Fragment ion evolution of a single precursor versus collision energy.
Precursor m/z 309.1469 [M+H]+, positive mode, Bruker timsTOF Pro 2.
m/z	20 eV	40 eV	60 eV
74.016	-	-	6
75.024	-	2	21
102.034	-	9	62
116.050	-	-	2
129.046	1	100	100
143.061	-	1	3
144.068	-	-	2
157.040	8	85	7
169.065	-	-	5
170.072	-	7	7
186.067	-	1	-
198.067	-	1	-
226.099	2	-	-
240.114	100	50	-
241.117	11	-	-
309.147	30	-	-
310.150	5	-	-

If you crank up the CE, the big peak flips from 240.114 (C14H14N3O+) to 129.046 (C8H5N2+).
Question: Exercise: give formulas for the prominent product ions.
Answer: 240.114 C14H14N3O+; 157.040 C9H5N2O+; 129.046 C8H5N2+
Question: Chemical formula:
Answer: C16H16N6O
Question: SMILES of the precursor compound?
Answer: O=C(c1ccnc2ccncc12)N1CCCC1Cn1ccnn1
